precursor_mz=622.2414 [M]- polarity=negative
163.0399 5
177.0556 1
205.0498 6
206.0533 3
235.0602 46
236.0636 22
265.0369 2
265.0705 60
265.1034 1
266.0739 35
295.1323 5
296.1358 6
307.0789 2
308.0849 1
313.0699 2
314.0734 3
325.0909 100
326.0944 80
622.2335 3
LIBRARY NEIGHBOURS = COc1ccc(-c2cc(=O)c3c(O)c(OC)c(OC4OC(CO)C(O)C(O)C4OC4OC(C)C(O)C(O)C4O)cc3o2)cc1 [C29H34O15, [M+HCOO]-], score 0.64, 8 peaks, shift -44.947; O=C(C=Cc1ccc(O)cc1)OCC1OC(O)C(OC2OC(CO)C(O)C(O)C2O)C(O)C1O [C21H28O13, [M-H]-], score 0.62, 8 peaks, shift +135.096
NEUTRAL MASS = 622.2414
FORMULA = C34H38O11
PRECURSOR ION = C34H38O11-
FRAGMENTS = 325.0909 C15H17O8-; 295.1323 C19H19O3-; 265.0705 C13H13O6-; 235.0602 C12H11O5-; 205.0498 C11H9O4-; 163.0399 C9H7O3-
DIAGNOSTIC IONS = 163.0399 = coumarate
CLASS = Diarylheptanoids / Linear diarylheptanoids
SMILES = O=C(CCc1ccc(O)cc1)CC(CCc1ccc(O)cc1)OC1OC(COC(=O)C=Cc2ccc(O)cc2)C(O)C(O)C1O
INSTRUMENT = Orbitrap ID-X
COLLISION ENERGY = NCE 15%
